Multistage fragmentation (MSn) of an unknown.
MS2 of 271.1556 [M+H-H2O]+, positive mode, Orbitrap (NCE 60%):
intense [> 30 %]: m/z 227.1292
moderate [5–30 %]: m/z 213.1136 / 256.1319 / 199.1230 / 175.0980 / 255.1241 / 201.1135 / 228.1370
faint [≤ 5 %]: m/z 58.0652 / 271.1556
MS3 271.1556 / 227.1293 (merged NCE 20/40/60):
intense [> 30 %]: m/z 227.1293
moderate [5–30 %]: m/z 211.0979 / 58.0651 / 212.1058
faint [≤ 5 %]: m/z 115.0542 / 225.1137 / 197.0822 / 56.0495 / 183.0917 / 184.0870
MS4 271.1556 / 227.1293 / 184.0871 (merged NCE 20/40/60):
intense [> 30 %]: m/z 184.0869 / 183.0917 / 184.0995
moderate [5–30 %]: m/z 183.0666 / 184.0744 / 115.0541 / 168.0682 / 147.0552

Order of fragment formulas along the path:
C15H19N4O+, minus C2H4O gives C13H15N4+, minus C2H5N gives C11H10N3+
Deduce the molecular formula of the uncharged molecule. C15H20N4O2. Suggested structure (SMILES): c1cc(OC)ccc1-c1[nH]ncc1C(=O)N(C)CCNC.
